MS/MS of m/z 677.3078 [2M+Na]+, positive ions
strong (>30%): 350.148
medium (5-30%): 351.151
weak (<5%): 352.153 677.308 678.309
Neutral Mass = 327.1583
Formula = C18H21N3O3
Precursor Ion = C36H42N6NaO6+
Fragments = 350.148 C18H21N3NaO3+
Instrument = Bruker timsTOF Pro 2
Collision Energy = 20 eV
Ccs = 270.3
